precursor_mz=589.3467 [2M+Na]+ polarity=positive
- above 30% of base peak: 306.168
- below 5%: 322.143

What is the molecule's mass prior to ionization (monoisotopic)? 283.1784
Elemental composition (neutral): C15H25NO4
Fragment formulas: 306.168 C15H25NNaO4+
Instrument: Bruker timsTOF Pro 2
Collision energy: 40 eV
Collision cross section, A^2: 230.5
